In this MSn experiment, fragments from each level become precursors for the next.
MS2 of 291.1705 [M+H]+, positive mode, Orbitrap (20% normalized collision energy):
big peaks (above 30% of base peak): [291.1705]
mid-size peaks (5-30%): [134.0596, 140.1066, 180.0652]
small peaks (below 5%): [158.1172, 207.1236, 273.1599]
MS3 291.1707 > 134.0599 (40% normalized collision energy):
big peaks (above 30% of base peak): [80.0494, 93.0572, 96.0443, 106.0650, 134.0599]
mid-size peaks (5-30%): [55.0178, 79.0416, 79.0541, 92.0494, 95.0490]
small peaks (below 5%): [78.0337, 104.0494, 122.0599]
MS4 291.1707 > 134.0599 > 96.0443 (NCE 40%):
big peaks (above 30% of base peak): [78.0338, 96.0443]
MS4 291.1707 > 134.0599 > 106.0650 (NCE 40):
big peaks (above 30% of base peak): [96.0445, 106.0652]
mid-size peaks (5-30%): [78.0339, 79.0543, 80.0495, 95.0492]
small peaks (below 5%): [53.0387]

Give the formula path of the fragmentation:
C16H23N2O3+ -(C8H15NO2)-> C8H8NO+ -(C3H2)-> C5H6NO+
C16H23N2O3+ -(C8H15NO2)-> C8H8NO+ -(CO)-> C7H8N+
Question: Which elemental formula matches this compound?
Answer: C16H22N2O3
Question: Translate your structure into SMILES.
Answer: O=C(O)CCC1CCCN(C(=O)CCc2cccnc2)C1
